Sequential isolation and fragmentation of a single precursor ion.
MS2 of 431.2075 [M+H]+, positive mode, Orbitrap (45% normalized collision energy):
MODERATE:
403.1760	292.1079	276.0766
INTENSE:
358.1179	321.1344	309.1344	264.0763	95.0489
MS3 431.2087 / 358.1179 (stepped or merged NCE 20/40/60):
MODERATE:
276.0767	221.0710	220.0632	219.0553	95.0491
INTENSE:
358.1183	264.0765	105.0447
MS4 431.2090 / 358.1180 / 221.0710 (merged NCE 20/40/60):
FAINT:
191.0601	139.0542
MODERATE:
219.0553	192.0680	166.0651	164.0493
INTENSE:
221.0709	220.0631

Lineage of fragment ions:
C25H27N4O3+, minus C4H11N gives C21H16N3O3+, minus C7H7NO2 gives C14H9N2O+
FORMULA: C25H26N4O3
CLASS: Diazanaphthalenes / Benzodiazines
SMILES: CCN(CC)c1nc2cc(C(=O)NCc3ccc(C)o3)ccc2c(=O)n1-c1ccccc1
